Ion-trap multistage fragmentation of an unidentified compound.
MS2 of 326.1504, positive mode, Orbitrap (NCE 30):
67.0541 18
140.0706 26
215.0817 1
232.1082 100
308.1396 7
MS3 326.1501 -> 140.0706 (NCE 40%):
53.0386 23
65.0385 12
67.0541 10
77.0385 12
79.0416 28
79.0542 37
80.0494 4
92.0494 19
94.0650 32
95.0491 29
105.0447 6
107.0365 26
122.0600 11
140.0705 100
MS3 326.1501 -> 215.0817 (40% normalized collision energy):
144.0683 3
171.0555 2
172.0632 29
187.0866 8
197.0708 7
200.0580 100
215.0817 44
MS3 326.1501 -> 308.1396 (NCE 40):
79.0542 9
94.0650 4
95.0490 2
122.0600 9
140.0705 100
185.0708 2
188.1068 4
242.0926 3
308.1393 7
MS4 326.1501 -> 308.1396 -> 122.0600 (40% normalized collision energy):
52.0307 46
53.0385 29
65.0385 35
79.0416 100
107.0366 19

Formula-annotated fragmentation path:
C18H20N3O3+ -(C6H9NO)-> C12H11N2O2+
C18H20N3O3+ -(H2O)-> C18H18N3O2+ -(C11H10N2O)-> C7H8NO+
{"adduct": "[M+H]+", "formula": "C18H19N3O3", "smiles": "c1cc(NC(=O)C2CC=CC2)c(=O)n(Cc2cccc(OC)n2)c1"}
